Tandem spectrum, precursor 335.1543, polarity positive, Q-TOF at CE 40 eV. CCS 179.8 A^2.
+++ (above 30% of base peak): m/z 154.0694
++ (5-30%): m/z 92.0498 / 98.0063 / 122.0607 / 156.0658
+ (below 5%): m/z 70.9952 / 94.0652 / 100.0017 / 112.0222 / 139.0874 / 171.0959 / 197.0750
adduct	[M+H]+
formula	C16H22N4O2S
fragments	154.0694 C8H12NS+, 98.0063 C4H4NS+, 92.0498 C6H6N+
smiles	COc1ncccc1CNC(=O)NCc1csc(C(C)(C)C)n1
name	3-[(2-tert-butyl-1,3-thiazol-4-yl)methyl]-1-[(2-methoxypyridin-3-yl)methyl]urea
